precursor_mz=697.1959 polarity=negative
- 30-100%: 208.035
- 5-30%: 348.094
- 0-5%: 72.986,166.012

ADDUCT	[2M-H]-
FORMULA	C15H16FN5O2S
SMILES	CN1CC(NC(=O)Nc2nnc(Cc3cccc(F)c3)s2)CC1=O
INSTRUMENT	Bruker timsTOF Pro 2
COLLISION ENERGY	60 eV
CCS	272.4
